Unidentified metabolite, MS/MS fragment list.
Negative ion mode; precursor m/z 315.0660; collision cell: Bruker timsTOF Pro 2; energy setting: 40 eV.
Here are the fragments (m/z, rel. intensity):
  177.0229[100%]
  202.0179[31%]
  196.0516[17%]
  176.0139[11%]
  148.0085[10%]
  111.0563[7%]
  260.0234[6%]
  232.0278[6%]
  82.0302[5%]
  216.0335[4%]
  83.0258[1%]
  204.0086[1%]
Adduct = [M-H]-
Formula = C15H13ClN4O2
Smiles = C#CCNC(=O)CNC(=O)c1c[nH]nc1-c1cccc(Cl)c1
